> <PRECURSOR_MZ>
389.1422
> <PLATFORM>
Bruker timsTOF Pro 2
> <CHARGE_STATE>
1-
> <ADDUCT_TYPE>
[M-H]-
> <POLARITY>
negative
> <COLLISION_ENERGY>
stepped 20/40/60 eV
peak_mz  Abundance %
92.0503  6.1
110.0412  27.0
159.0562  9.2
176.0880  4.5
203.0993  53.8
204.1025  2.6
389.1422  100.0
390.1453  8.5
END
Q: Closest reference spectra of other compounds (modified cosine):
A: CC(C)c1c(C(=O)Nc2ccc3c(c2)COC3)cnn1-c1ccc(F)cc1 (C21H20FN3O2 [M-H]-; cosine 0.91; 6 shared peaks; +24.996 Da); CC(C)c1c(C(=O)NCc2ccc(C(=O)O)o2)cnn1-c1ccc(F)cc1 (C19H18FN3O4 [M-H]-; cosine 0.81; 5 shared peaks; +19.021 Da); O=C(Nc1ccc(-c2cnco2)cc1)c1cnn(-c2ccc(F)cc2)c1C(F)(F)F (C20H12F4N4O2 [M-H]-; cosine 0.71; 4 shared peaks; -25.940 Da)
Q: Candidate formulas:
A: C22H19FN4O2 (+0.7 ppm), C20H24FN2O3P (-3.5 ppm), C15H28F2O7S (-7.4 ppm), C11H25Cl2FN8O2 (+8.5 ppm), C19H20F6N2 (-9.2 ppm); 127 CHNOPSFCl formulas within 10 ppm
Q: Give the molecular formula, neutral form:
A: C22H19FN4O2
Q: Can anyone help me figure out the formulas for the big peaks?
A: 203.0993 C12H12FN2-, 159.0562 C9H7N2O-, 92.0503 C6H6N-
Q: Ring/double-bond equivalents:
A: 15
Q: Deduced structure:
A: CC(C)c1c(C(=O)Nc2ccc(-c3cnco3)cc2)cnn1-c1ccc(F)cc1
Q: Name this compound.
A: 1-(4-fluorophenyl)-N-[4-(1,3-oxazol-5-yl)phenyl]-5-(propan-2-yl)-1H-pyrazole-4-carboxamide
